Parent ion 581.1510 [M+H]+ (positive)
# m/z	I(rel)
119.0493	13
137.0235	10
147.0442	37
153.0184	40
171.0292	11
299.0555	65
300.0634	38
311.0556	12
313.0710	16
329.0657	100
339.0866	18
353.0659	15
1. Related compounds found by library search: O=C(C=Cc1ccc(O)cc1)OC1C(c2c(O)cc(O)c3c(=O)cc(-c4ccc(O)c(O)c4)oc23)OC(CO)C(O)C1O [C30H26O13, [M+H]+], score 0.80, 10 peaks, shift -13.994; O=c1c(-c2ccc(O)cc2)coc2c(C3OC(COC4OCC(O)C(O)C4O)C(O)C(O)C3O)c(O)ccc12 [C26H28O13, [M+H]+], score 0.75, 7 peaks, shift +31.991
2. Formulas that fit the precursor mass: C26H28O15 (+1.6 ppm), C18H29ClF3N6O8P (+2.1 ppm), C22H28Cl2F2N6O6 (+3.8 ppm), C18H33Cl2F3N2O11 (+4.1 ppm); 432 CHNOPSFCl formulas within 5 ppm
3. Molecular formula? C26H28O15
4. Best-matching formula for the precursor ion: C26H29O15+
5. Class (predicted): Flavonoids / Flavonoid glycosides
6. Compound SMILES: O=c1cc(-c2ccc(O)c(O)c2)oc2c(C3OC(CO)C(O)C(O)C3OC3OCC(O)C(O)C3O)c(O)cc(O)c12
7. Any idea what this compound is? 2''-O-beta-D-Xylopyranosylorientin
8. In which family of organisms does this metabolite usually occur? Ranunculaceae
9. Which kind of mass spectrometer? Orbitrap ID-X
10. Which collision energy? 60% (normalized)
